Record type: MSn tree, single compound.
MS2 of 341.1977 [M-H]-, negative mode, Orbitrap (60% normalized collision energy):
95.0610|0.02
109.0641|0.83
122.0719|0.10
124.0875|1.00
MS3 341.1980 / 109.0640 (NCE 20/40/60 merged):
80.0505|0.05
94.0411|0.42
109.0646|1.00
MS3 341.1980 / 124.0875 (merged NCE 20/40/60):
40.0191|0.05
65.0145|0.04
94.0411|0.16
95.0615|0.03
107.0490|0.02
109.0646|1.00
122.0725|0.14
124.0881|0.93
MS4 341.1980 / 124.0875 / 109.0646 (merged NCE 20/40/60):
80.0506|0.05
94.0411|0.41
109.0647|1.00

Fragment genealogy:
C19H25N4O2-, minus C14H18NO2 gives C5H7N3-
C19H25N4O2-, minus C13H15NO2 gives C6H10N3-, minus CH3 gives C5H7N3-
Suggest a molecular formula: C19H26N4O2
Output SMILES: C(c1cccc(OC)c1)C1CCCN1C(=O)Nc1cc(CC)nn1C
